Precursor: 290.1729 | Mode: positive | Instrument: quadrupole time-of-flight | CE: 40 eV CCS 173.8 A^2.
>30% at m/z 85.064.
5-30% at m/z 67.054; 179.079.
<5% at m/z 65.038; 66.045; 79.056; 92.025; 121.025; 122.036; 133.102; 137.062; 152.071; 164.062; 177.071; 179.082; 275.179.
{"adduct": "[M+Na]+", "neutral_mass": "267.1834", "precursor_ion": "C15H25NNaO3+", "fragments": "85.064 C5H9O+; 67.054 C5H7+", "formula": "C15H25NO3", "rdbe": "4", "groups": "ester, amide", "smiles": "CCOC(=O)C1(NC(=O)C2CCCC2)CCCCC1", "name": "ethyl 1-cyclopentaneamidocyclohexane-1-carboxylate"}
